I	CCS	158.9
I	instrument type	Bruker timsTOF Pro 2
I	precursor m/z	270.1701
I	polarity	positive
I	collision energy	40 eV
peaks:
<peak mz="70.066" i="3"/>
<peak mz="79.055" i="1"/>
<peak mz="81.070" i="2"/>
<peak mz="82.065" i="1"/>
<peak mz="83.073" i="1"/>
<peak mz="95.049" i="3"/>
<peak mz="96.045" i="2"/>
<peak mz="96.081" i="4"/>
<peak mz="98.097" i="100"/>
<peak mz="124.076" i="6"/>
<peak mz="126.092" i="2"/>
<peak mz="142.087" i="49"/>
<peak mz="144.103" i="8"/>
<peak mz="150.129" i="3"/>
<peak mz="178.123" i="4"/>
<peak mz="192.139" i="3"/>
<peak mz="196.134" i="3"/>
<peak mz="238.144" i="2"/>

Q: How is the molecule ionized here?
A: [M+H]+
Q: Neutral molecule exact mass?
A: 269.1627
Q: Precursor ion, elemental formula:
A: C14H24NO4+
Q: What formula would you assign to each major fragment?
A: 144.103 C7H14NO2+, 142.087 C7H12NO2+, 124.076 C7H10NO+, 98.097 C6H12N+, 96.081 C6H10N+
Q: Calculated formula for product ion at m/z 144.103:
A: C7H14NO2+
Q: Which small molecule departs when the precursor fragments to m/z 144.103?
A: C7H10O2
Q: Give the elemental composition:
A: C14H23NO4
Q: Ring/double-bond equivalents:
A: 4
Q: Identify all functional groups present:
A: carboxylic acid; amide; methoxy; piperidine
Q: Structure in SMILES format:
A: COC1(CC(=O)N2CCCC(C)(C(=O)O)C2)CCC1
